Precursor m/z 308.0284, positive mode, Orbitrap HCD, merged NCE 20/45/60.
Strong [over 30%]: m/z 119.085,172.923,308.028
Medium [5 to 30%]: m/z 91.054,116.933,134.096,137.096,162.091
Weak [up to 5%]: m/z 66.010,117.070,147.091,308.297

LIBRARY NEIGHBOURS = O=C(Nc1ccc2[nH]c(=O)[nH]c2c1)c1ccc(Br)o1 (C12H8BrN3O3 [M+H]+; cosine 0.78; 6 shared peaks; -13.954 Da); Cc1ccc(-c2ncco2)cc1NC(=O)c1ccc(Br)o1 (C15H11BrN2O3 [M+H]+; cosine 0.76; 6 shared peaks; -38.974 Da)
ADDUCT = [M+H]+
FORMULA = C14H14BrNO2
FRAGMENTS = 172.923 C5H2BrO2+, 162.091 C10H12NO+, 134.096 C9H12N+, 119.085 C9H11+, 117.070 C9H9+, 116.933 C3H2Br+
SMILES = Cc1cc(C)c(NC(=O)c2ccc(Br)o2)c(C)c1
NAME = 5-bromo-N-mesityl-2-furamide
